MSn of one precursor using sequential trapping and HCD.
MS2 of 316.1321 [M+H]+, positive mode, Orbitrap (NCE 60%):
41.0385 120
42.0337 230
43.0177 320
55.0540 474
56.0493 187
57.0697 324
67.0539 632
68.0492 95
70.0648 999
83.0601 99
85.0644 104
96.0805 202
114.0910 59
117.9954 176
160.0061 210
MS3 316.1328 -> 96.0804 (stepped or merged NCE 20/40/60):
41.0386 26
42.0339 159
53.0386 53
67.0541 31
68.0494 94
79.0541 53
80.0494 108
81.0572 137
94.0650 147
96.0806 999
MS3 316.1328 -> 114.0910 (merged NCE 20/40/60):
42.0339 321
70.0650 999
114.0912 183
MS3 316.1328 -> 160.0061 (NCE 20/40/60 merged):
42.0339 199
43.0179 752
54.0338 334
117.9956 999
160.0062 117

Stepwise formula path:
C13H22N3O4S+ -(C7H12N2O4S)-> C6H10N+
C13H22N3O4S+ -(C7H10N2O3S)-> C6H12NO+
C13H22N3O4S+ -(C8H16N2O)-> C5H6NO3S+
{"formula": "C13H21N3O4S", "name": "3,5-Dimethyl-N-[1-(oxan-4-yl)azetidin-3-yl]-1,2-oxazole-4-sulfonamide", "smiles": "Cc1noc(C)c1S(=O)(=O)NC1CN(C2CCOCC2)C1"}
